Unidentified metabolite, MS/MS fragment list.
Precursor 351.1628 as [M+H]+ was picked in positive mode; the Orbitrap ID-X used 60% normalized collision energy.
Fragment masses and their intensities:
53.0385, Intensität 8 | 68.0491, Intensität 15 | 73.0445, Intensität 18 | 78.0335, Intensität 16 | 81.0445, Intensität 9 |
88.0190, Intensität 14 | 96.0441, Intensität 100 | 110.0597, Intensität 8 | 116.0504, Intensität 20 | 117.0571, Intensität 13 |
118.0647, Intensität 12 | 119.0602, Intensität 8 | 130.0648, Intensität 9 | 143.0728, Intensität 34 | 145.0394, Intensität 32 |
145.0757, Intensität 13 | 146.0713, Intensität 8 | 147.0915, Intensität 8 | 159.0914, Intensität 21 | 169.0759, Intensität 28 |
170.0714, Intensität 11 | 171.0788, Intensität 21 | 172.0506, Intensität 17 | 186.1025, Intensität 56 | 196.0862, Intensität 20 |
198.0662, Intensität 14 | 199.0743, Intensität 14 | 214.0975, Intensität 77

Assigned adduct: [M+H]+. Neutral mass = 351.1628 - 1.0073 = 350.1555 Da.
Elemental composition C17H20F2N4O2 (+0.3 ppm, RDBE 9), picked from 32 formulas within 5 ppm.
Consistent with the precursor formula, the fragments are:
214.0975 C12H12N3O+, loss of C5H9F2NO
196.0862 C12H10N3+, loss of C5H11F2NO2
186.1025 C11H12N3+, loss of C6H9F2NO2
171.0788 C10H9N3+, loss of C7H12F2NO2
169.0759 C11H9N2+, loss of C6H12F2N2O2
145.0394 C8H5N2O+, loss of C9H16F2N2O
116.0504 C5H7FNO+, loss of C12H14FN3O
96.0441 C5H6NO+, loss of C12H15F2N3O
73.0445 C4H6F+, loss of C13H15FN4O2
We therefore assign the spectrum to CC(C)c1c(C(=O)N2CCC(OC(F)F)C2)cnn1-c1ccccn1, a compound of formula C17H20F2N4O2.
